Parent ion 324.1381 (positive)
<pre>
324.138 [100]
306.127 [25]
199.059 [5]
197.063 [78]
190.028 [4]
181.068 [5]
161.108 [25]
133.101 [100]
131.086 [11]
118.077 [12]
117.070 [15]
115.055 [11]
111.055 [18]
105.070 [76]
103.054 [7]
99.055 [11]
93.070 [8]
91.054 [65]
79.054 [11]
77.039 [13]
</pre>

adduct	[M+H]+
formula	C15H21N3O3S
smiles	Cc1noc(CCNS(=O)(=O)c2ccc(C(C)(C)C)cc2)n1
name	4-tert-butyl-N-[2-(3-methyl-1,2,4-oxadiazol-5-yl)ethyl]benzene-1-sulfonamide
instrument	Bruker timsTOF Pro 2
collision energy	stepped 20/40/60 eV
ccs	180.2
